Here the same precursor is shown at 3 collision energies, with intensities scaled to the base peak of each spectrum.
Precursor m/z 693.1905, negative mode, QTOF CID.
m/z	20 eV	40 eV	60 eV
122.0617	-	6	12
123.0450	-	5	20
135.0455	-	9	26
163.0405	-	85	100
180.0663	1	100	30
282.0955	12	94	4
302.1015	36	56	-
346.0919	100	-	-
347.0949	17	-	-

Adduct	[2M-H]-
Fragments	302.1015 C14H15F3NO3-, 180.0663 C9H10NO3-, 163.0405 C9H7O3-, 135.0455 C8H7O2-, 123.0450 C7H7O2-
Formula	C15H16F3NO5
Smiles	COc1cccc(OCC(=O)N2CCC(C(=O)O)(C(F)(F)F)C2)c1
Name	1-[2-(3-methoxyphenoxy)acetyl]-3-(trifluoromethyl)pyrrolidine-3-carboxylic acid
